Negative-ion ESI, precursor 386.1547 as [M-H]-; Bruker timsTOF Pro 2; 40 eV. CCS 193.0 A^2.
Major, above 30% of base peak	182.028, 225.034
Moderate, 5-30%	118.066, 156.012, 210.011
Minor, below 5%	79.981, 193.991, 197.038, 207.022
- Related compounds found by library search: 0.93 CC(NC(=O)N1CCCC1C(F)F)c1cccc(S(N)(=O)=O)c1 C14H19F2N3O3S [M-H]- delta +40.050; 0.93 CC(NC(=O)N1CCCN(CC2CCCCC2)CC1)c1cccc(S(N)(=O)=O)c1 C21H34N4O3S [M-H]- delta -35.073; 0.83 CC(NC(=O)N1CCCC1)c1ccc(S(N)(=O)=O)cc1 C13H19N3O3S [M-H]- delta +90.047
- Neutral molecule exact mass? 387.1617
- Predicted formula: C20H25N3O3S
- Fragment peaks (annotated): 225.034 C9H9N2O3S-, 182.028 C8H8NO2S-, 156.012 C6H6NO2S-, 118.066 C8H8N-, 79.981 H2NO2S-
- Ring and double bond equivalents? 10
- Structure, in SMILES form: CC(NC(=O)N1CCC(c2ccccc2)CC1)c1cccc(S(N)(=O)=O)c1
